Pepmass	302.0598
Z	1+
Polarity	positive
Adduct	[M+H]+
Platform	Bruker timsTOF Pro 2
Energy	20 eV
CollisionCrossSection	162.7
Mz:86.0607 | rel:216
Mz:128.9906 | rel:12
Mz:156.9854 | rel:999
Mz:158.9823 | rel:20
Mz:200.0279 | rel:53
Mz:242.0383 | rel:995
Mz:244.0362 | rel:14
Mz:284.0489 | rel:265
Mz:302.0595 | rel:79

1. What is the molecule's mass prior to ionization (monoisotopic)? 301.0517
2. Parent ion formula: C13H14ClFNO4+
3. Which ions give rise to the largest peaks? 284.0489 C13H12ClFNO3+, 242.0383 C11H10ClFNO2+, 156.9854 C7H3ClFO+
4. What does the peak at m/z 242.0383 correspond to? C11H10ClFNO2+
5. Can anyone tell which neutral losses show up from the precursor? H2O (water) to 284.0489, C2H4O2 (acetic acid) to 242.0383
6. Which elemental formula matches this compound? C13H13ClFNO4
7. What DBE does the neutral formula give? 7
8. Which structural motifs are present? carboxylic acid; amide; benzene ring; morpholine; aryl fluoride; aryl chloride
9. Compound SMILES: C1OCCN(C(=O)c2ccc(F)c(Cl)c2)C1CC(=O)O
